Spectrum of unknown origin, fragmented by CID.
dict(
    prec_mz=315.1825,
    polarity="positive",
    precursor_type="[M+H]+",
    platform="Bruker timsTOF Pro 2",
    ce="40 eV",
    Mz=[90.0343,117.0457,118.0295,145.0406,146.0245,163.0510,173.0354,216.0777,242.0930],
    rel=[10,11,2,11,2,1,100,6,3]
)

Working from [M+H]+: M = 315.1825 - 1.0073 = 314.1752 Da.
Candidates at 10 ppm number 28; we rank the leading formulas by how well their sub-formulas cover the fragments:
C17H22N4O2 +3.0 ppm, 100%
C12H23ClN8 +5.7 ppm, 93%
C10H19FN10O +7.9 ppm, 92%
C10H22N10S +0.8 ppm, 90%
C12H22F4N4O +7.2 ppm, 77%
Fragments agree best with C17H22N4O2, which has 9 rings plus double bonds and a +3.0 ppm error.
Going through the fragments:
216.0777 C11H10N3O2+, loss of C6H13N
173.0354 C9H5N2O2+, loss of C8H18N2
145.0406 C8H5N2O+, loss of C9H18N2O
117.0457 C7H5N2+, loss of C10H18N2O2
90.0343 C6H4N+, loss of C11H19N3O2
Each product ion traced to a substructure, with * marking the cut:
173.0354 *C(=O)c1ccc(-c2ncon2)cc1
145.0406 *c1ccc(-c2ncon2)cc1
Compound: CC(C)CN1CCN(C(=O)c2ccc(-c3ncon3)cc2)CC1; Formula: C17H22N4O2
